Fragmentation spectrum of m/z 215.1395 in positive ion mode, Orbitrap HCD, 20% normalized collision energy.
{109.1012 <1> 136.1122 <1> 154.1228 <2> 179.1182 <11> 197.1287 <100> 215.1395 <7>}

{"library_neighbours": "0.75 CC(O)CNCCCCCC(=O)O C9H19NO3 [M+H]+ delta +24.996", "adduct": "[M+H]+", "formula": "C10H18N2O3", "fragments": "197.1287 C10H17N2O2+; 179.1182 C10H15N2O+", "neutral_losses": "H2O (water) to 197.1287; H4O2 (two waters) to 179.1182", "np_class": "Alkaloids > Histidine alkaloids > Imidazole alkaloids", "smiles": "CC1NC(=O)NC1CCCCCC(=O)O", "name": "d-Desthiobiotin", "reported_from": "Escherichia coli"}
